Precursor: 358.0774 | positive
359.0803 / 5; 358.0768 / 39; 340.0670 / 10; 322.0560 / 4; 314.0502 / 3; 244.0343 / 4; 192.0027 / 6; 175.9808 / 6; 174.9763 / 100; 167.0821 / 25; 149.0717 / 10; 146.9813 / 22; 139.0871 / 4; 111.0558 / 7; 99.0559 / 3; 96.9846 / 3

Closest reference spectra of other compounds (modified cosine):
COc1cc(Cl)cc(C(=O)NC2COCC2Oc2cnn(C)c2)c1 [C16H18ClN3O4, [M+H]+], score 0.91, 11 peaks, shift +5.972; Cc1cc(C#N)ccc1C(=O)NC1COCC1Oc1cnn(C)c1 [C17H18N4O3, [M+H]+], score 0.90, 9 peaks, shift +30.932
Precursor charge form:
[M+H]+
Which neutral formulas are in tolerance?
C7H16Cl2F3N7O2 (+1.9 ppm), C15H14ClF2N3O3 (+2.7 ppm), C8H19ClF3N5OS2 (+8.3 ppm), C12H13F5N3O2P (+10.0 ppm); 121 CHNOPSFCl formulas within 10 ppm
Give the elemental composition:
C15H14ClF2N3O3
Give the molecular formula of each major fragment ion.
174.9763 C7H2ClF2O+; 167.0821 C8H11N2O2+; 146.9813 C6H2ClF2+
What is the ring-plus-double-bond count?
9
Elucidated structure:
Cn1cc(OC2COCC2NC(=O)c2ccc(F)c(Cl)c2F)cn1
Which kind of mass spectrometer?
Bruker timsTOF Pro 2
Which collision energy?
stepped 20/40/60 eV
Collision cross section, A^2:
177.7
